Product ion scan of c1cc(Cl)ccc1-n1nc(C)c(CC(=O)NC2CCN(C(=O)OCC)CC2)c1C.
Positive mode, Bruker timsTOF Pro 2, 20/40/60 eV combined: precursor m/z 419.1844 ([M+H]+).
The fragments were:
{[84.0808,9]; [128.0711,6]; [143.0732,8]; [178.0422,9]; [219.0691,100]; [247.0638,9]; [419.1859,71]}
